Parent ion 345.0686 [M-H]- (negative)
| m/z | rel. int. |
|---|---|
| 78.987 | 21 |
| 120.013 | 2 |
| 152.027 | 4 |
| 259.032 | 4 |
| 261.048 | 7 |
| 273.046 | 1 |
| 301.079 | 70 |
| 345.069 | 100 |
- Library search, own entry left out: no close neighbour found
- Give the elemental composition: C14H19ClN2O4S
- Losses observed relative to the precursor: CO2 (carbon dioxide) to 301.079
- Which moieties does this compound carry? carboxylic acid, tertiary amine, sulfonamide, benzene ring, piperazine, aryl chloride
- SMILES: CC1CN(Cc2c(Cl)cccc2C(=O)O)CCN1S(C)(=O)=O
- Instrument: Bruker timsTOF Pro 2
- Energy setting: 20 eV
- CCS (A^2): 174.7
